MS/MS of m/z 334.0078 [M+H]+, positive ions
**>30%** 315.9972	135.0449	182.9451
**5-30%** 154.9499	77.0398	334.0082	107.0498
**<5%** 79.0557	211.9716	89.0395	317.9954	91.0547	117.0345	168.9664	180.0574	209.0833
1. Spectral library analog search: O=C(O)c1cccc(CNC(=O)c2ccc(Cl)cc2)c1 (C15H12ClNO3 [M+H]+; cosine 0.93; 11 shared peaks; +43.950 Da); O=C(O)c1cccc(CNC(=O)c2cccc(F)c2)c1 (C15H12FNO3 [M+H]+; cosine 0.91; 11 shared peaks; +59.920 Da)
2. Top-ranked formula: C15H12BrNO3
3. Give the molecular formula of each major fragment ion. 315.9972 C15H11BrNO2+; 211.9716 C8H7BrNO+; 182.9451 C7H4BrO+; 154.9499 C6H4Br+; 135.0449 C8H7O2+; 107.0498 C7H7O+; 79.0557 C6H7+; 77.0398 C6H5+
4. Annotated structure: c1cccc(C(=O)NCc2cccc(C(=O)O)c2)c1Br
5. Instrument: Bruker timsTOF Pro 2
6. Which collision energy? stepped 20/40/60 eV
7. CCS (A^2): 168.6
